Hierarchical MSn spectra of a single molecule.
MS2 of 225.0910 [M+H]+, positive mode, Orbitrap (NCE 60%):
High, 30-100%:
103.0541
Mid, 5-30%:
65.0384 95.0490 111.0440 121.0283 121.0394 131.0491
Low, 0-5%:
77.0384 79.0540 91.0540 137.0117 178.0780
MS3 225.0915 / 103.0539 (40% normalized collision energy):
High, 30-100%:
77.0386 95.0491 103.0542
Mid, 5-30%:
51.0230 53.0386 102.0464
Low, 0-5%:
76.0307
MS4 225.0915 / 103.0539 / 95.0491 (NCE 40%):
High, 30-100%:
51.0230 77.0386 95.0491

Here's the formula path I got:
C15H13O2+, minus C7H6O2 gives C8H7+
FORMULA	C15H12O2
CLASS	Chalcones and dihydrochalcones
SMILES	O=C(C=Cc1ccccc1)c1ccc(O)cc1
NAME	4'-Hydroxychalcone
